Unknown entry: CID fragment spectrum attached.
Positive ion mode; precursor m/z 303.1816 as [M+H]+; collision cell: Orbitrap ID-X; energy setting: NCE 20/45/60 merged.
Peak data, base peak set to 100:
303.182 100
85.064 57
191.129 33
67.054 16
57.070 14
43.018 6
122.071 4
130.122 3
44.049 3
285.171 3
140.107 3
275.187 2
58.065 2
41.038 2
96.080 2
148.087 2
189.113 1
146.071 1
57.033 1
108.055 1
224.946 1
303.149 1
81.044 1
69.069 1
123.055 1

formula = C16H22N4O2
smiles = c1cnc(N2CC3CN(C(=O)C4CCCCO4)CC3C2)nc1
name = 2-[5-(oxane-2-carbonyl)-octahydropyrrolo[3,4-c]pyrrol-2-yl]pyrimidine
